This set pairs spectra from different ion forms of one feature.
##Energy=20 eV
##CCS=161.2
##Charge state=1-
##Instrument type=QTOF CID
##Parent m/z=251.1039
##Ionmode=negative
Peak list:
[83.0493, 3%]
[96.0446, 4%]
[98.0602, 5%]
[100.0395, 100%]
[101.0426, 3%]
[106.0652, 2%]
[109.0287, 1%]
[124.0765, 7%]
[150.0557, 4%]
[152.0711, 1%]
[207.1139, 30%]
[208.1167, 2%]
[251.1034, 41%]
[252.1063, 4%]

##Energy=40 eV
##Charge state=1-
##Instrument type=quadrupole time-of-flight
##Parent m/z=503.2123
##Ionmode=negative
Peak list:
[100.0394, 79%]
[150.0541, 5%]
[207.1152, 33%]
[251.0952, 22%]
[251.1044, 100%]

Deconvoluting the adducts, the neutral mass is 252.1112 from 251.1039 as [M-H]-; 252.1098 from 503.2123 as [2M-H]-.
Which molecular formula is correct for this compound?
C12H16N2O4
Formula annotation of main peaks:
from the [2M-H]- precursor, 251.1044 C12H15N2O4-; 207.1152 C11H15N2O2-; 150.0541 C8H8NO2-; 100.0394 C4H6NO2-
Annotated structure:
Cc1noc(C)c1CCC(=O)NC1(C(=O)O)CC1
